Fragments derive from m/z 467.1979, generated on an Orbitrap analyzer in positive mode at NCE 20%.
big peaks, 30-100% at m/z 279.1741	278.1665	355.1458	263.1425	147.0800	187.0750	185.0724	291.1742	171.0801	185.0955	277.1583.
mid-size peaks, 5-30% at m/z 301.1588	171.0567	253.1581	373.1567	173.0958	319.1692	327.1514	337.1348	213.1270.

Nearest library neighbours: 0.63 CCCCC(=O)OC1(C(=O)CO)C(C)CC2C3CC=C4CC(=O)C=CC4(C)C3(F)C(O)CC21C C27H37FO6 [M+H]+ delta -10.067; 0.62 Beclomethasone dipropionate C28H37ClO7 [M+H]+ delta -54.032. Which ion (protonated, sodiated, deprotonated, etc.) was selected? [M+H]+. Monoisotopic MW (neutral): 466.1922. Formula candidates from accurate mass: C16H32Cl2N10S (-0.6 ppm), C25H32ClFO5 (-3.4 ppm), C20H36FN2O3PS2 (+3.7 ppm); 122 CHNOPSFCl formulas within 5 ppm. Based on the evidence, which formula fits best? C25H32ClFO5. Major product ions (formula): 355.1458 C22H24ClO2+; 187.0750 C12H11O2+; 147.0800 C10H11O+. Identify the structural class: Steroids and steroid derivatives / Pregnane steroids. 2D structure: CCC(=O)OC1(C(=O)CCl)C(C)CC2C3CCC4=CC(=O)C=CC4(C)C3(F)C(O)CC21C. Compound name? Clobetasol propionate.
